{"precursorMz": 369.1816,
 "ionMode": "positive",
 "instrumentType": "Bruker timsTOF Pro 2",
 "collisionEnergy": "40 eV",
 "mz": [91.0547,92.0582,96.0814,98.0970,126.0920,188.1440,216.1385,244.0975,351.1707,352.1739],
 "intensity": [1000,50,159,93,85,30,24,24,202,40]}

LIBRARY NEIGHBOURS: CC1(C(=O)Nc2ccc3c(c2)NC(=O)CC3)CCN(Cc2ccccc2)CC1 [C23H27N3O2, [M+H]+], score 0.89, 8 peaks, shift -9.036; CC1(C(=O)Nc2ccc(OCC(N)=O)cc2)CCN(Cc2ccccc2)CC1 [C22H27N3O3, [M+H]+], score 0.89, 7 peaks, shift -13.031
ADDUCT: [M+H]+
FORMULA: C21H24N2O4
FRAGMENTS: 351.1707 C21H23N2O3+; 126.0920 C7H12NO+; 98.0970 C6H12N+; 96.0814 C6H10N+; 91.0547 C7H7+
DIAGNOSTIC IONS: 91.0547 = benzyl/tropylium
SMILES: CC1(C(=O)Nc2ccc(O)c(C(=O)O)c2)CCN(Cc2ccccc2)CC1
